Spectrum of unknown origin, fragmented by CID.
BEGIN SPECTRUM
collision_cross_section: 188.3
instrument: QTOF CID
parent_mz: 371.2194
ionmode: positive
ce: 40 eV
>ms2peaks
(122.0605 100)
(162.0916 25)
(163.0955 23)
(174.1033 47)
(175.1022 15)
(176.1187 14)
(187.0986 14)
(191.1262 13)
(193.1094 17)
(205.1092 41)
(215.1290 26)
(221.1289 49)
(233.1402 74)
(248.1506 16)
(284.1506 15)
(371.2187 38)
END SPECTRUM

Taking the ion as [M+H]+, the neutral mass is 371.2194 - 1.0073 = 370.2121 Da.
Elemental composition C19H26N6O2 (+1.1 ppm, RDBE 10), picked from 52 formulas within 10 ppm.
Interpretation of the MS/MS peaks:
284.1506 C15H18N5O+, loss of C4H9NO
248.1506 C12H18N5O+, loss of C7H9NO
233.1402 C12H17N4O+, loss of C7H10N2O
215.1290 C12H15N4+, loss of C7H12N2O2
205.1092 C10H13N4O+, loss of C9H14N2O
193.1094 C9H13N4O+, loss of C10H14N2O
174.1033 C10H12N3+, loss of C9H15N3O2
162.0916 C10H12NO+, loss of C9H15N5O
122.0605 C7H8NO+, loss of C12H19N5O
Here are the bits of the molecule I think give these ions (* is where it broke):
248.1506 *NC1CCN(c2nc(C(=O)NC)nc(C)c2C)C1
233.1402 *C1CCN(c2nc(C(=O)NC)nc(C)c2C)C1
122.0605 *Cc1cncc(OC)c1
The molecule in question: 4-[(3R)-3-{[(5-methoxypyridin-3-yl)methyl]amino}pyrrolidin-1-yl]-N,5,6-trimethylpyrimidine-2-carboxamide (C19H26N6O2), SMILES CNC(=O)c1nc(C)c(C)c(N2CCC(NCc3cncc(OC)c3)C2)n1.
Stereo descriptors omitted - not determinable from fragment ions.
